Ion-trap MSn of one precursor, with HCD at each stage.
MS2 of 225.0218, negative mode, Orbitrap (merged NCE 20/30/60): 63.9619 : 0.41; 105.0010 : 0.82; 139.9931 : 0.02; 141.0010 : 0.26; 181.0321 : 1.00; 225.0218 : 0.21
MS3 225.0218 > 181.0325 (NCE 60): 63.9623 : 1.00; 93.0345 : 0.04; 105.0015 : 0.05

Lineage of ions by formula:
C10H9O4S- -(CO2)-> C9H9O2S-
ADDUCT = [M-H]-
FORMULA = C10H10O4S
SMILES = c1(S(=O)(=O)C2CC2)ccc(C(=O)O)cc1
